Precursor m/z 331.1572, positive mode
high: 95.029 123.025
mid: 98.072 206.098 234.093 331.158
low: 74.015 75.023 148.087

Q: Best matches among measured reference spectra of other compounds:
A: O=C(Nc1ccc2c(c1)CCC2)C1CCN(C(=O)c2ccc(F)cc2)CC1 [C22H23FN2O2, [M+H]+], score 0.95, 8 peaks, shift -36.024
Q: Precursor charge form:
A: [M+H]+
Q: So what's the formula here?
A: C17H19FN4O2
Q: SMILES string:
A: Cn1ccc(NC(=O)C2CCN(C(=O)c3ccc(F)cc3)CC2)n1
Q: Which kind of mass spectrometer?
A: Bruker timsTOF Pro 2
Q: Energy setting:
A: stepped 20/40/60 eV
Q: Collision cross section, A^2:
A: 173.2
